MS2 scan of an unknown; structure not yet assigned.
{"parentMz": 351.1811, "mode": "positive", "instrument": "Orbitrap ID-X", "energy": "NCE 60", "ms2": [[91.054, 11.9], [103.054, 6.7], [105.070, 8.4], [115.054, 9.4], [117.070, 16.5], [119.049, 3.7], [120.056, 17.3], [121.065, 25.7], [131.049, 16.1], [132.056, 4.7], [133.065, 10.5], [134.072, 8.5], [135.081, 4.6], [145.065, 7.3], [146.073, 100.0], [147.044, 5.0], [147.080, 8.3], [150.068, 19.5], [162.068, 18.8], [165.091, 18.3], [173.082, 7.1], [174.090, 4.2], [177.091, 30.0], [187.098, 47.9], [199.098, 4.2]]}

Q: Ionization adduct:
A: [M+H]+
Q: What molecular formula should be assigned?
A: C20H22N4O2
Q: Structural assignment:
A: c1cnc(N2CCc3cc(OC)c(OC)cc3C2)c2cc(C3CC3)nn12
